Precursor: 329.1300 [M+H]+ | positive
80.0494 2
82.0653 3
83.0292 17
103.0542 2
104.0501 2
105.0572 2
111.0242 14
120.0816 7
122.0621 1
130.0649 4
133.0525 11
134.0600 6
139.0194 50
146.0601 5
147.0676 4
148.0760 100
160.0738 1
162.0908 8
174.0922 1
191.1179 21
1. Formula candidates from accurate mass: C18H17FN2O3 (+1.2 ppm), C13H18ClFN6O (+3.8 ppm), C13H15F3N6O (-9.8 ppm); 59 CHNOPSFCl formulas within 10 ppm
2. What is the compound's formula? C18H17FN2O3
3. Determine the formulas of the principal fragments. 191.1179 C11H15N2O+, 162.0908 C10H12NO+, 148.0760 C9H10NO+, 139.0194 C7H4FO2+, 134.0600 C8H8NO+, 133.0525 C8H7NO+, 111.0242 C6H4FO+, 83.0292 C5H4F+
4. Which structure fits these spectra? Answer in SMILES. C1C2CC(CN1C(=O)c1ccc(F)cc1O)c1cccc(=O)n1C2
5. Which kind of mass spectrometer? Bruker timsTOF Pro 2
6. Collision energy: 60 eV
7. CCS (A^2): 167.0
